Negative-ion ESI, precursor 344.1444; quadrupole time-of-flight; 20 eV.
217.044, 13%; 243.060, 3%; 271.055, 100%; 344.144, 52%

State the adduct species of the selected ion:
[M-H]-
Candidate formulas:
C18H23N3O2S (+1.7 ppm), C9H24ClN7O5 (-3.1 ppm), C16H22F3N3S (+8.8 ppm), C15H24ClF4NO (+9.9 ppm); 58 CHNOPSFCl formulas within 10 ppm
Elemental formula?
C18H23N3O2S
Which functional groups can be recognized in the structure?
amide, thioether, benzene ring, pyrimidine
Write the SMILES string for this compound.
CN(C(=O)C(C)Sc1nc(=O)c(C)c(-c2ccccc2)[nH]1)C(C)C
